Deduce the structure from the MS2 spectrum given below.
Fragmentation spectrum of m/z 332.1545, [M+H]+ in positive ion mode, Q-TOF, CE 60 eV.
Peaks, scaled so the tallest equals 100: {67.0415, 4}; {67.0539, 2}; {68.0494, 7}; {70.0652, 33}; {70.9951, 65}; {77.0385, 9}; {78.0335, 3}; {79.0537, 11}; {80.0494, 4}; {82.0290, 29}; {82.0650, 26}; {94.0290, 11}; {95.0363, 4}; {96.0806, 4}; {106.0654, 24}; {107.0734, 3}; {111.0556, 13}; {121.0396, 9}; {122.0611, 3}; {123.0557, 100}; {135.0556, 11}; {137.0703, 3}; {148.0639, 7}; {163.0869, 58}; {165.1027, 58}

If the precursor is [M+H]+, then M = 332.1545 - 1.0073 = 331.1472 Da.
Accurate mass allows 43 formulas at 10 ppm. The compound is C16H21N5OS (+1.6 ppm, 9 rings plus double bonds).
Fragment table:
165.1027 C9H13N2O+, loss of C7H9N3S
163.0869 C9H11N2O+, loss of C7H11N3S
123.0557 C6H7N2O+, loss of C10H15N3S
106.0654 C7H8N+, loss of C9H14N4OS
82.0650 C5H8N+, loss of C11H14N4OS
82.0290 C4H4NO+, loss of C12H18N4S
70.0652 C4H8N+, loss of C12H14N4OS; pyrrolinium (proline/pyrrolidine immonium)
Parts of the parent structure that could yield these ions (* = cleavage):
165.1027 *Oc1cccnc1N1CCCC1
163.0869 *Oc1cccnc1N1CCCC1
82.0650 *CN1CCC(*)C1
82.0290 *OC1CCN(*)C1
Solution: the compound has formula C16H21N5OS and SMILES c1cnc(N2CCCC2)c(OC2CCN(Cc3csnn3)C2)c1.
